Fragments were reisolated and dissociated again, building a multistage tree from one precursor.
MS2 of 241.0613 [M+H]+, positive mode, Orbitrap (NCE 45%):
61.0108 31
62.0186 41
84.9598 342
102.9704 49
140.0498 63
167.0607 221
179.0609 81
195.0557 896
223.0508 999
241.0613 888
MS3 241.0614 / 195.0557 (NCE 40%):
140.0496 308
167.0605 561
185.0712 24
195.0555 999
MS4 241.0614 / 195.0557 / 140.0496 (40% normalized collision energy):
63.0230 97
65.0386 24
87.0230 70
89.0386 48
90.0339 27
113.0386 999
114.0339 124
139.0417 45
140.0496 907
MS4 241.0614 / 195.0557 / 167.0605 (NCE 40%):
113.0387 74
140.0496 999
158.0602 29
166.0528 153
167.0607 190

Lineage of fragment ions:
C13H9N2O3+, minus CH2O2 gives C12H7N2O+, minus C2HNO gives C10H6N+
C13H9N2O3+, minus CH2O2 gives C12H7N2O+, minus CO gives C11H7N2+
Write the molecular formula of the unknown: C13H8N2O3. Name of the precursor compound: 1,4-DPCA. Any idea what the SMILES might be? O=C(O)c1c[nH]c2c(ccc3cccnc32)c1=O.
